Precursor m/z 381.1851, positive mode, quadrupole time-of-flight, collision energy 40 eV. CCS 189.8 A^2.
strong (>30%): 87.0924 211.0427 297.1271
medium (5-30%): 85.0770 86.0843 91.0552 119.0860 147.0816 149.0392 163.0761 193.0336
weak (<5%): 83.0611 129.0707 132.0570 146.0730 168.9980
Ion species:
[M+H]+
Monoisotopic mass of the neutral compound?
380.1770
Precursor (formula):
C19H29N2O4S+
Key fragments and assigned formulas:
297.1271 C14H21N2O3S+, 211.0427 C10H11O3S+, 147.0816 C10H11O+, 87.0924 C4H11N2+, 85.0770 C4H9N2+
m/z 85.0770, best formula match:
C4H9N2+
Precursor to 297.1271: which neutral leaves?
C5H8O
Can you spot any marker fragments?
91.0552 = benzyl/tropylium
Proposed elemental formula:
C19H28N2O4S
Total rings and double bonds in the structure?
7
Q: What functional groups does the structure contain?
amide, sulfonamide, benzene ring, piperazine
Structure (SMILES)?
CC1(C)Cc2cccc(S(=O)(=O)N3CCN(C(=O)C(C)(C)C)CC3)c2O1
Chemical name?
1-{4-[(2,2-dimethyl-2,3-dihydro-1-benzofuran-7-yl)sulfonyl]piperazin-1-yl}-2,2-dimethylpropan-1-one
